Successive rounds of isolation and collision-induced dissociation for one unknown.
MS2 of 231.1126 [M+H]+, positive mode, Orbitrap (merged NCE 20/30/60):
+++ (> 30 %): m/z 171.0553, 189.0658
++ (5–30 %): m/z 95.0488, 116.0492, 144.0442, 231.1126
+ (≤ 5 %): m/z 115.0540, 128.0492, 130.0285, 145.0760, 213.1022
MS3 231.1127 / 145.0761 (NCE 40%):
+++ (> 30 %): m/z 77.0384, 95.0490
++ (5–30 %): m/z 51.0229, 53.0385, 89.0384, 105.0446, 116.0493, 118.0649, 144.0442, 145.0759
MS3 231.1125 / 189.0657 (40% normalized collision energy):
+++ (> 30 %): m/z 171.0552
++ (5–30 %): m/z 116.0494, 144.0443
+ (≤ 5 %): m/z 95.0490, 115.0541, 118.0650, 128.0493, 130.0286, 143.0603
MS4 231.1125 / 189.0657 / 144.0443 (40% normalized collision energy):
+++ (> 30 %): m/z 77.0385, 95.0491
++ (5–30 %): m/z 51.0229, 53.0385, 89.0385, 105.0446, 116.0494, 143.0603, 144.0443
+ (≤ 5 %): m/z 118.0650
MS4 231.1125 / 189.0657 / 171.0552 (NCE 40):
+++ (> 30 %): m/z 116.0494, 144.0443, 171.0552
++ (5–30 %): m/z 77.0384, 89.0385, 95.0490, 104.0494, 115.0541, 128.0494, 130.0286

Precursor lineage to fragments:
C13H15N2O2+, minus C4H6O2 gives C9H9N2+
C13H15N2O2+, minus C3H6 gives C10H9N2O2+, minus CH3NO gives C9H6NO+
C13H15N2O2+, minus C3H6 gives C10H9N2O2+, minus H2O gives C10H7N2O+
1. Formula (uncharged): C13H14N2O2
2. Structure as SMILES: CC(C)n1ncc(C(=O)O)c1-c1ccccc1
